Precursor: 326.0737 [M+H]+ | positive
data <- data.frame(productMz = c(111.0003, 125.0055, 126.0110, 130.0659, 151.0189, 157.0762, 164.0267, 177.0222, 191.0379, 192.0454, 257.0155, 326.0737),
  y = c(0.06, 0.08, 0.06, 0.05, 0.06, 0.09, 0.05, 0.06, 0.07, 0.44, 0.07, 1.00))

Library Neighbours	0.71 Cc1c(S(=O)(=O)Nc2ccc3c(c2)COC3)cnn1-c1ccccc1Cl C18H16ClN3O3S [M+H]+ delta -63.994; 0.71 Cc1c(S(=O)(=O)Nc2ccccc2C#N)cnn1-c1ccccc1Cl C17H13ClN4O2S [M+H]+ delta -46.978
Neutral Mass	325.0652
Candidate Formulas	C7H15F4N5OS2 (+3.1 ppm), C11H19NO6S2 (+3.2 ppm), C9H16N3O8P (-3.3 ppm), C14H16ClN3O2S (+3.8 ppm), C10H15NO11 (+5.9 ppm); 80 CHNOPSFCl formulas within 10 ppm
Formula	C14H16ClN3O2S
Smiles	Cc1c(S(=O)(=O)NC2(C)CC2)cnn1-c1ccc(Cl)cc1
Instrument	Bruker timsTOF Pro 2
Collision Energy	20/40/60 eV combined
Ccs	178.5
